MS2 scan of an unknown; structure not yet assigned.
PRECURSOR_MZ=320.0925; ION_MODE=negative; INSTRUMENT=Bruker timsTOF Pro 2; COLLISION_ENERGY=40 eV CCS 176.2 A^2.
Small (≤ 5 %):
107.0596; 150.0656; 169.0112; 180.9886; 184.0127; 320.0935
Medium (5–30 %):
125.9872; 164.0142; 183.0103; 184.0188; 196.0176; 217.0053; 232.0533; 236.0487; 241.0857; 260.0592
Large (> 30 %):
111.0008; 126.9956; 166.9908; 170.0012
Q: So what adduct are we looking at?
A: [M-H]-
Q: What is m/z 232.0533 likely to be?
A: C13H11ClNO-
Q: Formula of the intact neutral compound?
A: C14H16ClN5O2
Q: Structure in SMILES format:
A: COc1ccc(Cl)cc1C(=O)N1CCCC(c2nnn[nH]2)C1
